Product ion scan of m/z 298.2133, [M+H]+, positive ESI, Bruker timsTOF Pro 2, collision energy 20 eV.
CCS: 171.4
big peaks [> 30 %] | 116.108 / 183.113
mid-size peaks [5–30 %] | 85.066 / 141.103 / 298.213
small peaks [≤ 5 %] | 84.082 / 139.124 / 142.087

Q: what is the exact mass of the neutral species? 297.2052
Loss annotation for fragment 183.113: C6H13NO
Give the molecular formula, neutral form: C15H27N3O3
Determine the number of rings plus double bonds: 4
Output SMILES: C1CCN(C(C)=O)CC1CNC(=O)N(C)C1CC(OC)C1
